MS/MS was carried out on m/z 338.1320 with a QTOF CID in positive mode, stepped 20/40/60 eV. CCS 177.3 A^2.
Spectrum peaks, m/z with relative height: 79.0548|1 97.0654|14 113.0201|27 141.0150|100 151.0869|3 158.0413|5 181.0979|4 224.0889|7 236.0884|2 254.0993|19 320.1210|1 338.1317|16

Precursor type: [M+H]+. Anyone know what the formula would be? C16H17F2N3O3. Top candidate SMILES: c1cc(F)c(C(=O)NC(c2nc(C)no2)C2CCOCC2)cc1F. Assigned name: 2,5-difluoro-N-[(3-methyl-1,2,4-oxadiazol-5-yl)(oxan-4-yl)methyl]benzamide.
